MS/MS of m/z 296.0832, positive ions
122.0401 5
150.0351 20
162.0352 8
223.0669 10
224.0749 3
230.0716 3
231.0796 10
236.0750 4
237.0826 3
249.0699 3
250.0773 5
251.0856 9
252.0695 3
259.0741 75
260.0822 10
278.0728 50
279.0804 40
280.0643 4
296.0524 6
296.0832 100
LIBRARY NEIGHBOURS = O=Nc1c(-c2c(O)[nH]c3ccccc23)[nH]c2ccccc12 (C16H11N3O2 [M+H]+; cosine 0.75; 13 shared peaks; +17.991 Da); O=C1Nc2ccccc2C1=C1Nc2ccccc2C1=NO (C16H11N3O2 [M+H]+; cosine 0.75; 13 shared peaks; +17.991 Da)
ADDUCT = [M+H]+
FORMULA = C16H10FN3O2
FRAGMENTS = 279.0804 C16H10FN3O+; 278.0728 C16H9FN3O+; 259.0741 C16H9N3O+
NEUTRAL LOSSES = H2O (water) to 278.0728
GROUPS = benzene ring, indole, aryl fluoride
NAME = 5'-fluoroindirubinoxime
SMILES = O=Nc1c(-c2c(O)[nH]c3ccc(F)cc23)[nH]c2ccccc12
INSTRUMENT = Orbitrap ID-X
COLLISION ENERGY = stepped or merged NCE 20/30/60
